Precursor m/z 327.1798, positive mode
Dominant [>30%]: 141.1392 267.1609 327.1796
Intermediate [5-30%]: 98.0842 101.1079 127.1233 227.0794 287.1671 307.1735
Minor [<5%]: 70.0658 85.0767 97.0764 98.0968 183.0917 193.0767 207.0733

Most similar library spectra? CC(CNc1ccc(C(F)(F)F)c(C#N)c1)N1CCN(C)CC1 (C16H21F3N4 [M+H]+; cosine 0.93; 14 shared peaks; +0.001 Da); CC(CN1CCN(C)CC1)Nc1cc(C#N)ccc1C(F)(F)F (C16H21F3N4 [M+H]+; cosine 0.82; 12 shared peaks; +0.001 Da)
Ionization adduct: [M+H]+
Monoisotopic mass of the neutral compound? 326.1718
Elemental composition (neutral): C16H21F3N4
Predicted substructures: tertiary amine; aniline nitrogen; nitrile; benzene ring; piperazine; trifluoromethyl
Tentative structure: CC(CNc1cc(C#N)ccc1C(F)(F)F)N1CCN(C)CC1
MS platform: Bruker timsTOF Pro 2
Collision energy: 20 eV
Collision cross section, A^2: 174.0
